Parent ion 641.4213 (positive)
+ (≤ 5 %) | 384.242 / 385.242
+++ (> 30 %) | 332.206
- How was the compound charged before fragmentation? [2M+Na]+
- Chemical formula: C15H27N5O2
- Index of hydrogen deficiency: 5
- Instrument: Bruker timsTOF Pro 2
- Energy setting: 20 eV
- Collision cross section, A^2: 254.0
